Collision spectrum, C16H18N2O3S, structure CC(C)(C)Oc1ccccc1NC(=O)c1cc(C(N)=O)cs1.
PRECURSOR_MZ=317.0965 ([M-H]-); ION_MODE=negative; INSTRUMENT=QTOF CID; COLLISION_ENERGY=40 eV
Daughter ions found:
ProductMz	82.9965	126.0019	134.0251	259.0175
Height	14	50	100	6
assignment	C4H3S-	C5H4NOS-	C7H4NO2-	C12H7N2O3S-
